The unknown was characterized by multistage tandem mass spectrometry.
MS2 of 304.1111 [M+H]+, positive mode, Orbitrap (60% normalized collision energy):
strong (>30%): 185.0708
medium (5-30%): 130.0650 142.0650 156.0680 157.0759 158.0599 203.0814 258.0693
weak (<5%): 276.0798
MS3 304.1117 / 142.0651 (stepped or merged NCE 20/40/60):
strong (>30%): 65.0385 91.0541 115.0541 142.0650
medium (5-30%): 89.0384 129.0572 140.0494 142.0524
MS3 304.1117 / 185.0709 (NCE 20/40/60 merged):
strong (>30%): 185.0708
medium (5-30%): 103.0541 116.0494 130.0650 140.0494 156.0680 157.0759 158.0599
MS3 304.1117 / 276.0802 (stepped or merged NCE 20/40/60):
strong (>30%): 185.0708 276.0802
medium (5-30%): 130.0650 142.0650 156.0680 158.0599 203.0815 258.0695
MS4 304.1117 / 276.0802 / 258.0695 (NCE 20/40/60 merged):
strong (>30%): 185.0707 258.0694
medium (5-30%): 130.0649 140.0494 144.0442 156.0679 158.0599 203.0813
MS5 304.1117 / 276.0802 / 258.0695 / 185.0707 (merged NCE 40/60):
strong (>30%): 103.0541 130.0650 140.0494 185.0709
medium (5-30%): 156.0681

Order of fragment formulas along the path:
C15H18N3O2S+, minus C2H4 gives C13H14N3O2S+, minus H2O gives C13H12N3OS+
1. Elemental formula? C15H17N3O2S
2. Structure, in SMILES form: CCOC(=O)c1cnc(SC)nc1Nc1ccccc1C
